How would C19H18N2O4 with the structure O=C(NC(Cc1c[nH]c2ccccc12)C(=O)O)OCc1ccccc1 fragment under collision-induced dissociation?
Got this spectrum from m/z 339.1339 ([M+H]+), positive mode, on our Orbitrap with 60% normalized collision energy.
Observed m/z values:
# Intense
91.0540 [C7H7+]
# Moderate
130.0651 [C9H8N+] / 158.0838 [C10H10N2+] / 218.0966
# Faint
206.0966 / 217.0887 / 220.1122
